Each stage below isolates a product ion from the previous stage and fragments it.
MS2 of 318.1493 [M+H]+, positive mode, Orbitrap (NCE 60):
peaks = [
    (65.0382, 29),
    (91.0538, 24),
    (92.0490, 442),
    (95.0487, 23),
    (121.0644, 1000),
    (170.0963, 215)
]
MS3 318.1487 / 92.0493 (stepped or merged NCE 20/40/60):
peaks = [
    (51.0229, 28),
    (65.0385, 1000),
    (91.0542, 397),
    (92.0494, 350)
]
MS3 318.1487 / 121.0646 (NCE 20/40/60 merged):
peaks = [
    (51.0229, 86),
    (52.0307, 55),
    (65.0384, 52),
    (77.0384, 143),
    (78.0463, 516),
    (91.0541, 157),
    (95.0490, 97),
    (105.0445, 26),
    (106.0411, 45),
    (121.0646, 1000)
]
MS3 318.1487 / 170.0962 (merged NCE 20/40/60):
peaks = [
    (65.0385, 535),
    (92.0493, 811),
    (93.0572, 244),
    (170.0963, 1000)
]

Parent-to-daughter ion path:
C21H20NO2+, minus C15H14O2 gives C6H6N+
C21H20NO2+, minus C13H11NO gives C8H9O+
C21H20NO2+, minus C9H8O2 gives C12H12N+
1. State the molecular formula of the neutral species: C21H19NO2
2. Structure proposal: COc1ccc(CC(=O)N(c2ccccc2)c2ccccc2)cc1
